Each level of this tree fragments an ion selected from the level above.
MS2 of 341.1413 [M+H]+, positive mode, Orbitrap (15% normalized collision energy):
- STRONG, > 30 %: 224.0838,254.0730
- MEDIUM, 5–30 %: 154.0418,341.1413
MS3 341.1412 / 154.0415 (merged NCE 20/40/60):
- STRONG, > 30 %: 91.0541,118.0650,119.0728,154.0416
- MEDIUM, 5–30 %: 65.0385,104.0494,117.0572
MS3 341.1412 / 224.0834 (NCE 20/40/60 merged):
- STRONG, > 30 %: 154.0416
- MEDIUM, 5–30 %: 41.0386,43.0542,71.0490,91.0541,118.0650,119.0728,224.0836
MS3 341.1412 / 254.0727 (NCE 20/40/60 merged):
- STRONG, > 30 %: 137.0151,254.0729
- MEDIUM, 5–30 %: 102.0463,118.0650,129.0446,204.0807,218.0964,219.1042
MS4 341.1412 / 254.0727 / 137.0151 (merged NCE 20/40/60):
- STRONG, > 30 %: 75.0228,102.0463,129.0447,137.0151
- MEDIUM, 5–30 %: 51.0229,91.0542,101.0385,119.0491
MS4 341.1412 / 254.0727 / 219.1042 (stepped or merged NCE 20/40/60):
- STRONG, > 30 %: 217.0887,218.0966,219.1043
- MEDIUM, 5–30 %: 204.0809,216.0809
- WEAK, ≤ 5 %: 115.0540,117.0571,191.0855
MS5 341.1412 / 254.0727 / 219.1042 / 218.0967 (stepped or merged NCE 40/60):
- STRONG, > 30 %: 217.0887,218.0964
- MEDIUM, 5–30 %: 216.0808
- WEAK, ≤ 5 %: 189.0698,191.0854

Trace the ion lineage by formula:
C20H22ClN2O+, minus C12H13NO gives C8H9ClN+
C20H22ClN2O+, minus C8H7N gives C12H15ClNO+
C20H22ClN2O+, minus C4H9NO gives C16H13ClN+, minus C8H7N gives C8H6Cl+
C20H22ClN2O+, minus C4H9NO gives C16H13ClN+, minus Cl gives C16H13N+, minus H gives C16H12N+
Formula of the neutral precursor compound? C20H21ClN2O
Suggested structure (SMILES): CC(C)C(=O)NCC(c1ccccc1Cl)c1c[nH]c2ccccc12
Compound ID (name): N-[2-(2-chlorophenyl)-2-(1H-indol-3-yl)ethyl]-2-methylpropanamide
